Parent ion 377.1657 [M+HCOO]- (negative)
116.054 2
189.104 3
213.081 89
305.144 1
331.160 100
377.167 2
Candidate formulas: C17H24N4OS (+1.2 ppm), C16H29ClN2OS (-4.3 ppm), C12H24F4N4S (+5.2 ppm), C17H29FOS2 (+9.4 ppm); 37 CHNOPSFCl formulas within 10 ppm
Formula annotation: C17H24N4OS
Give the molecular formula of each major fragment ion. 331.160 C17H23N4OS-; 213.081 C8H13N4OS-
double_bond_equivalents: 8
Give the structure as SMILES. Cc1ccccc1CCNC(=O)NCc1nnc(C(C)(C)C)s1
Instrument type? Bruker timsTOF Pro 2
Energy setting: 20 eV
CCS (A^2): 200.0
